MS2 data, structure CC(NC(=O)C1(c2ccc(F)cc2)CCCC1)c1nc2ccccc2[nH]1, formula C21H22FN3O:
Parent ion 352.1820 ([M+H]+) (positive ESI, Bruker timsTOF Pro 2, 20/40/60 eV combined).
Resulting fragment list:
83.030 | 2
92.050 | 6
109.045 | 100
119.061 | 3
145.076 | 59
162.103 | 3
163.092 | 44
352.182 | 70
